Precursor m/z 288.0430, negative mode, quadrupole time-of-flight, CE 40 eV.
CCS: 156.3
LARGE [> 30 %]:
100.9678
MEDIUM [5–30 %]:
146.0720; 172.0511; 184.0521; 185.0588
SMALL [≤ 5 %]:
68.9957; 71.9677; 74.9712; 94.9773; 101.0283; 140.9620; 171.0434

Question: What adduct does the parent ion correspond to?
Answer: [M-H]-
Question: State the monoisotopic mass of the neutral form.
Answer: 289.0497
Question: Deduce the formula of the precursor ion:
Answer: C11H9F3N3OS-
Question: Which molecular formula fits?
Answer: C11H10F3N3OS
Question: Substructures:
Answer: amide, thioether, benzene ring, pyrazole, trifluoromethyl
Question: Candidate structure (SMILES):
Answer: Cc1ccc(NC(=O)CSC(F)(F)F)c2[nH]ncc12
